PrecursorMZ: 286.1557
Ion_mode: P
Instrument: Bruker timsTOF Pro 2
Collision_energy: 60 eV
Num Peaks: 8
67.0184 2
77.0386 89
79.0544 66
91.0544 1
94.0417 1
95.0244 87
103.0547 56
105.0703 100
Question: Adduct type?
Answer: [M+H]+
Question: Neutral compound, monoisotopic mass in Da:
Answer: 285.1477
Question: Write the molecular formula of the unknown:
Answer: C16H19N3O2
Question: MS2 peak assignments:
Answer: 105.0703 C8H9+, 103.0547 C8H7+, 95.0244 C4H3N2O+, 79.0544 C6H7+, 77.0386 C6H5+
Question: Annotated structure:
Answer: O=C(c1cc[nH]n1)N(CCc1ccccc1)C1CCOC1
